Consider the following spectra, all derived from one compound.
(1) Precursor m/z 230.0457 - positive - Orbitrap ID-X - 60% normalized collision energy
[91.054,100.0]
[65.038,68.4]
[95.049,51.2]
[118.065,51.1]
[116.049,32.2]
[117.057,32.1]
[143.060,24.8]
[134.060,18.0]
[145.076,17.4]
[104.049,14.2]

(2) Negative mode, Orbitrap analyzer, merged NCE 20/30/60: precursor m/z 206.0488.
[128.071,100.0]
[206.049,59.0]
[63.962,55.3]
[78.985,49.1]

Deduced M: 207.0565 from 230.0457 as [M+Na]+; 207.0561 from 206.0488 as [M-H]-.
{"formula": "C7H13NO4S", "fragments": "from the [M+Na]+ precursor, 95.049 C6H7O+; 65.038 C5H5+", "smiles": "CS(=O)(=O)N1CCCCC1C(=O)O"}
